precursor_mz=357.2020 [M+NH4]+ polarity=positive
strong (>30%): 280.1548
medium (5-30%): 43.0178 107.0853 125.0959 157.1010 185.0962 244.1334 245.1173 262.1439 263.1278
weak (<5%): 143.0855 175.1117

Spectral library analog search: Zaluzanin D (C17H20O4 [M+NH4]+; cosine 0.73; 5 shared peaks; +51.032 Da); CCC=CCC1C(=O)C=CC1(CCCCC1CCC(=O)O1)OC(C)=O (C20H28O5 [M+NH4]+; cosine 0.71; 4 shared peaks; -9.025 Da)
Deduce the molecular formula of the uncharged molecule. C17H25NO6
To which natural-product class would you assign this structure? Alkaloids; Lysine alkaloids; Piperidine alkaloids
Please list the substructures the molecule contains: ester; imide; ketone; alcohol
Predicted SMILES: CC(=O)OC1(C)CC(C)C(=O)C(C(O)CC2CC(=O)NC(=O)C2)C1
What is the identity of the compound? Acetoxycycloheximide
Documented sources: Streptomyces pulveraceus
MS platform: Orbitrap ID-X
Which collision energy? merged NCE 15/20/60
